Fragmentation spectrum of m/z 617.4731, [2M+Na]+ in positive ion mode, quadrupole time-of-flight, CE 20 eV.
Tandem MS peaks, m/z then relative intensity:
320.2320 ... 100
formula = C16H31N3O2
